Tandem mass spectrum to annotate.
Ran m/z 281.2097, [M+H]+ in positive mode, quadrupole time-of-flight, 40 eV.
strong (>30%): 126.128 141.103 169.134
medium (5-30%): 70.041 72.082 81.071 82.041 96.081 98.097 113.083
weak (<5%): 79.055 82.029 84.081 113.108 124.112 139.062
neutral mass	280.2012
precursor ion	C13H25N6O+
fragments	169.134 C9H17N2O+, 141.103 C7H13N2O+, 126.128 C8H16N+, 113.083 C4H9N4+, 70.041 C2H4N3+
formula	C13H24N6O
rdbe	5
groups	tertiary amine; urea; piperidine
smiles	CCN1CCCCC1CNC(=O)N(C)Cc1nnc[nH]1
